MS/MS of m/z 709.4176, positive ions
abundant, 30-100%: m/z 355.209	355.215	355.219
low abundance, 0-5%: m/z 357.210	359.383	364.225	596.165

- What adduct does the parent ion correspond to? [2M+H]+
- Which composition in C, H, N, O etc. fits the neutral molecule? C20H26N4O2
- Major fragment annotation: 355.215 C20H27N4O2+
- Instrument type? Bruker timsTOF Pro 2
- Energy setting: 20 eV
- CCS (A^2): 265.6
